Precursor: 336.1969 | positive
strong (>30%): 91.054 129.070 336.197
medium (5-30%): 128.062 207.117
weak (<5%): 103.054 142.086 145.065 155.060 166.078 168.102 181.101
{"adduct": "[M+H]+", "candidate_formulas": "C16H31Cl2N3 (+0.4 ppm), C22H25NO2 (+3.3 ppm), C14H26F5NO2 (+3.7 ppm); 13 CHNOPSFCl formulas within 5 ppm", "formula": "C22H25NO2", "smiles": "O=C(O)C1CCCN(CCC=C(c2ccccc2)c2ccccc2)C1", "instrument": "Orbitrap ID-X", "collision_energy": "stepped or merged NCE 20/45/60"}
